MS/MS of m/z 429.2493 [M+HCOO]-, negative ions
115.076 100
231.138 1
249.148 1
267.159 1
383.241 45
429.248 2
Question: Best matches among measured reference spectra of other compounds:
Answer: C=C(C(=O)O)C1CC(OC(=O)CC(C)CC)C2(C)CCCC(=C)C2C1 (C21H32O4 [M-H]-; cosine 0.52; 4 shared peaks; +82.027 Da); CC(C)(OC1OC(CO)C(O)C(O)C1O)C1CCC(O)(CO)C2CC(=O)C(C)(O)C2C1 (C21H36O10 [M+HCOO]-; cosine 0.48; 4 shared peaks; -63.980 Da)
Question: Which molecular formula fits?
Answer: C21H36O6
Question: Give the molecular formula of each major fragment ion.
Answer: 115.076 C6H11O2-
Question: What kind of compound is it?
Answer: Fatty acid esters
Question: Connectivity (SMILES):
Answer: OCC1=CC(OC(=O)CCCCC)C2C(C)(C)CCC(O)C2(C)C1(O)CO
Question: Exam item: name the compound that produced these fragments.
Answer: Nanangenine G
Question: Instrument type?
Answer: Orbitrap ID-X
Question: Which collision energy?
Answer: NCE 15
